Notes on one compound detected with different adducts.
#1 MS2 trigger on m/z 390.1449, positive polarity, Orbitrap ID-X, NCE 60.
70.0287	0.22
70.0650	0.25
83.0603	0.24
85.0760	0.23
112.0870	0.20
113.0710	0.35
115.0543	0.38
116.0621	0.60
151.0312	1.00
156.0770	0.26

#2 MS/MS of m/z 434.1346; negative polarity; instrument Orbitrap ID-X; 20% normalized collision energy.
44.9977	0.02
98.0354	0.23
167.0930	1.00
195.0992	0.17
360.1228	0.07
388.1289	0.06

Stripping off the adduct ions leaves 389.1376 from 390.1449 as [M+H]+; 389.1364 from 434.1346 as [M+HCOO]-.
Anyone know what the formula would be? C17H20ClN7O2. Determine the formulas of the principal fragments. from the [M+H]+ precursor, 156.0770 C6H10N3O2+; 151.0312 C9H8Cl+; 116.0621 C9H8+; 115.0543 C9H7+; 113.0710 C5H9N2O+. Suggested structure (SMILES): N(C(=O)N1CCN(C(=O)Cn2cnnn2)CC1)C1CCc2c(Cl)cccc21.
